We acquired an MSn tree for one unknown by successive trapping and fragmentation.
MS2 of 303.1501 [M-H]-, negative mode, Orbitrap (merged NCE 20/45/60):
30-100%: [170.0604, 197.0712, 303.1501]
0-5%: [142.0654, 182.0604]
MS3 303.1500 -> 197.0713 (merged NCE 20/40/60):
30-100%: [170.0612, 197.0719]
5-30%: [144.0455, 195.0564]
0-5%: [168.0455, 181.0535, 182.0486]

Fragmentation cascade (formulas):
C20H19N2O- -(C8H10)-> C12H9N2O-
Question: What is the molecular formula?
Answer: C20H20N2O
Question: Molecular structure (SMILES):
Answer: c1(=O)c2c([nH]c3ccccc13)CCN(Cc1ccc(C)cc1)C2
